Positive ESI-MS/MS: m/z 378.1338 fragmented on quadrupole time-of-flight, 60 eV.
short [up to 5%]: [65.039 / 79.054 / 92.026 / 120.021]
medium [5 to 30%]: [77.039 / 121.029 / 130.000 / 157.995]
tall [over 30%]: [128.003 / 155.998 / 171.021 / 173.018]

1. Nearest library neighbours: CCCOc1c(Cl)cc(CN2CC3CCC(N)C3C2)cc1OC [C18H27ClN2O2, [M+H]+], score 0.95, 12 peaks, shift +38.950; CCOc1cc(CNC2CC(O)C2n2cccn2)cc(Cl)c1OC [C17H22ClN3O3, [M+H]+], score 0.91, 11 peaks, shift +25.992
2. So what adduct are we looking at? [M+H]+
3. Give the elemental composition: C17H20ClN5O3
4. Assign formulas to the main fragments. 171.021 C8H8ClO2+, 121.029 C7H5O2+, 77.039 C6H5+
5. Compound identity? N-[(3-chloro-4-ethoxy-5-methoxyphenyl)methyl]-5-(methoxymethyl)-[1,2,4]triazolo[1,5-a]pyrimidin-7-amine
6. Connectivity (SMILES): CCOc1c(Cl)cc(CNc2cc(COC)nc3ncnn23)cc1OC
